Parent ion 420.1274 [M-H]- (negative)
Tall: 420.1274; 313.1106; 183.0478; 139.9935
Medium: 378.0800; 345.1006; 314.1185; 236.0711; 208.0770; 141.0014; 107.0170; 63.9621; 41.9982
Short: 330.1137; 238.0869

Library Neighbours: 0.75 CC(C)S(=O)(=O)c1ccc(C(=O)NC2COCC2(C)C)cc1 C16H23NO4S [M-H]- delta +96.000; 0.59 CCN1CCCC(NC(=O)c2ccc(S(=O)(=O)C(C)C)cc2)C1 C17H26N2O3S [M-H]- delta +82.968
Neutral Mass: 421.1348
Formula: C24H23NO4S
Precursor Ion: C24H22NO4S-
Neutral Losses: C3H6 (propene) to 378.0800
Smiles: Cc1ccc(NC(=O)c2ccc(S(=O)(=O)C(C)C)cc2)c(C(=O)c2ccccc2)c1
Instrument: Orbitrap ID-X
Collision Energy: NCE 20/45/60 merged
